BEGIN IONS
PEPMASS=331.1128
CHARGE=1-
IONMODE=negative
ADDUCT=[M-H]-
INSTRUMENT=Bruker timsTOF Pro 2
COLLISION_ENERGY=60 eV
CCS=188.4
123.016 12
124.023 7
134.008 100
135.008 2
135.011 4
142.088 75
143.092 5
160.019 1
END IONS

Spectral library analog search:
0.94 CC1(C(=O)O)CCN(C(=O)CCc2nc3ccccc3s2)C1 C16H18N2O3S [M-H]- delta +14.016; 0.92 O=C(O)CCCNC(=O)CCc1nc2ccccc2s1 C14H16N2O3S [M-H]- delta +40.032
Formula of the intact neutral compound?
C17H20N2O3S
Which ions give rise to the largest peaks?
142.088 C7H12NO2-; 134.008 C7H4NS-
Loss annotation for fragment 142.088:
C10H7NOS
Double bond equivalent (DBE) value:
9
SMILES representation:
O=C(CCc1nc2ccccc2s1)NC1(C(=O)O)CCCCC1
Known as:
1-[3-(1,3-benzothiazol-2-yl)propanamido]cyclohexane-1-carboxylic acid
